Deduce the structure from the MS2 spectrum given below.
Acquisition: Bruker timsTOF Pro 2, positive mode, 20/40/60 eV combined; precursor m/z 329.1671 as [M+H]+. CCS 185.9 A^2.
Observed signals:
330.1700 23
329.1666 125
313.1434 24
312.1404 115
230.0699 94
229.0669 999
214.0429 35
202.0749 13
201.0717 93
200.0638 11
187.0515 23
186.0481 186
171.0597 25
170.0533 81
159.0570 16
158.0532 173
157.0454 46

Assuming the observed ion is [M+H]+, M is 329.1671 - 1.0073 = 328.1598 Da.
Against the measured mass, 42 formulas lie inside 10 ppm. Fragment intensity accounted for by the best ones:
C10H23F2N6O2P +3.1 ppm, 67%
C13H29ClN2O3S +3.3 ppm, 78%
C19H21FN2O2 +3.4 ppm, 90%
C12H29N2O4PS +3.8 ppm, 78%
The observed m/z 158.0532 matches C11H7F+, which is contained in C19H21FN2O2 and absent from C13H29ClN2O3S.
Fragments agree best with C19H21FN2O2, which has 10 rings plus double bonds and a +3.4 ppm error.
Breaking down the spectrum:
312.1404 C19H19FNO2+, loss of ammonia (H3N)
229.0669 C14H10FO2+, loss of C5H12N2
214.0429 C13H7FO2+, loss of C6H15N2
201.0717 C13H10FO+, loss of C6H12N2O
186.0481 C12H7FO+, loss of C7H15N2O
170.0533 C12H7F+, loss of C7H15N2O2
158.0532 C11H7F+, loss of C8H15N2O2
157.0454 C11H6F+, loss of C8H16N2O2
Output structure COc1ccc(-c2ccc(C(=O)N3CCCC(N)C3)c(F)c2)cc1, formula C19H21FN2O2.
